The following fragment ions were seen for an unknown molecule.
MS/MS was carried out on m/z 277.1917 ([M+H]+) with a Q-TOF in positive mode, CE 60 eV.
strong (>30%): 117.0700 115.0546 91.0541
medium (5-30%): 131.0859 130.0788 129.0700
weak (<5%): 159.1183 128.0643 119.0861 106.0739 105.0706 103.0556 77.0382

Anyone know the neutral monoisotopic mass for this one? 276.1838
Which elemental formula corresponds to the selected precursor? C16H25N2O2+
Major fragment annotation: 159.1183 C12H15+, 131.0859 C10H11+, 130.0788 C10H10+, 129.0700 C10H9+, 119.0861 C9H11+, 117.0700 C9H9+, 115.0546 C9H7+, 91.0541 C7H7+
Give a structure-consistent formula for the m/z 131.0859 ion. C10H11+
Name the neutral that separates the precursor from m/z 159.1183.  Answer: C4H10N2O2
Which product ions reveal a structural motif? 91.0541 = benzyl/tropylium
Candidate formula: C16H24N2O2
Total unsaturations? 6
Contained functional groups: amide, methoxy, primary amine, benzene ring
Identify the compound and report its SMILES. COC(CN)C(=O)NC(C)c1ccc2c(c1)CCCC2
Compound: 3-amino-2-methoxy-N-[1-(5,6,7,8-tetrahydronaphthalen-2-yl)ethyl]propanamide
